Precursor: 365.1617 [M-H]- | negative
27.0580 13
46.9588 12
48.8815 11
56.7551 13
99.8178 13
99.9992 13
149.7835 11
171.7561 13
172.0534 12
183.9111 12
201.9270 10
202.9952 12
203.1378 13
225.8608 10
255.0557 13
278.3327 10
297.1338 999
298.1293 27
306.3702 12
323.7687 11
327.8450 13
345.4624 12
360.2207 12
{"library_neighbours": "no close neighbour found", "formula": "C20H22N4O3", "smiles": "O=C(NCCC(=O)NCc1cccnc1)C1Cc2ccccc2N1C(C)=O", "instrument": "Bruker timsTOF Pro 2", "collision_energy": "20/40/60 eV combined", "ccs": "208.9"}
